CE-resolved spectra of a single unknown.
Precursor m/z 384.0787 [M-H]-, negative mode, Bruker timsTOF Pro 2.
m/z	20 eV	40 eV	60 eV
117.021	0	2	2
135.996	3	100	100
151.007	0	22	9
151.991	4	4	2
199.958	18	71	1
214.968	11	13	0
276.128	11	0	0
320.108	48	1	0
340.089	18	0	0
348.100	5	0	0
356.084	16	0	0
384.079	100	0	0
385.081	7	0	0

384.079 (C16H19ClN3O4S-) is most intense at low collision energy but is overtaken by 135.996 (C7H3ClN-) at high collision energy.
Q: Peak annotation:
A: 356.084 C15H19ClN3O3S-; 340.089 C15H19ClN3O2S-; 320.108 C15H18N3O3S-; 214.968 C7H4ClN2O2S-; 199.958 C7H3ClNO2S-; 135.996 C7H3ClN-
Q: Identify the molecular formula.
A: C16H20ClN3O4S
Q: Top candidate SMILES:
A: CCN(CC(=O)O)C1CCN(S(=O)(=O)c2cc(Cl)ccc2C#N)CC1
